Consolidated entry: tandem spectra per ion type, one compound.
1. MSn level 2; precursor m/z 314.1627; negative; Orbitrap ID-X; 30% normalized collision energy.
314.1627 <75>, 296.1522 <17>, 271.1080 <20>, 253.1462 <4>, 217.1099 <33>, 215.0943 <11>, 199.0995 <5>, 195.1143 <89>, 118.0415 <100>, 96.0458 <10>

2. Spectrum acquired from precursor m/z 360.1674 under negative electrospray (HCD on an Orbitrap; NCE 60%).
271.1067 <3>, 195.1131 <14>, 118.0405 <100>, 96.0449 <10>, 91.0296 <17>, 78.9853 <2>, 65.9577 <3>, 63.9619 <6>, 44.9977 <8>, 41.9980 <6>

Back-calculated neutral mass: 315.1700 from 314.1627 as [M-H]-, 315.1692 from 360.1674 as [M+HCOO]-.
State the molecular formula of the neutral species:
C16H21N5O2
For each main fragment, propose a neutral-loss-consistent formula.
from the [M+HCOO]- precursor, 195.1131 C10H15N2O2-, 118.0405 C6H4N3-, 96.0449 C5H6NO-, 91.0296 C5H3N2-, 41.9980 CNO-
SMILES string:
CC(C)C(NC(=O)C1CCCC(=O)N1)c1nnc2ccccn12
